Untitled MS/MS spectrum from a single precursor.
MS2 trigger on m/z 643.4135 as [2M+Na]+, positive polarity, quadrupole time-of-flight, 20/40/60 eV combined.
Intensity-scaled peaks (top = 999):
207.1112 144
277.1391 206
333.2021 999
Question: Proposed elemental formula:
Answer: C14H26N6O2
Question: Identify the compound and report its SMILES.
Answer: CNC(=O)CC1(O)CCCN(Cc2nnnn2C(C)(C)C)C1
